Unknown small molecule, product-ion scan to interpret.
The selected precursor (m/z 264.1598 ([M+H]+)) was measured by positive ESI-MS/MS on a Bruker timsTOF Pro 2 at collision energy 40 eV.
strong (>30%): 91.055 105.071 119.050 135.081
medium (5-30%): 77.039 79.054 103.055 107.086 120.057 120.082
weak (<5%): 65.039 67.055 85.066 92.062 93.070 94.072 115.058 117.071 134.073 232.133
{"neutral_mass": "263.1521", "precursor_ion": "C15H22NO3+", "fragments": "135.081 C9H11O+; 105.071 C8H9+; 91.055 C7H7+", "diagnostic_ions": "91.055 = benzyl/tropylium; 77.039 = phenyl", "formula": "C15H21NO3", "rdbe": "6", "groups": "amide, methoxy, benzene ring", "smiles": "COCc1ccc(CNC(=O)C2CCOCC2)cc1", "name": "N-{[4-(methoxymethyl)phenyl]methyl}oxane-4-carboxamide"}
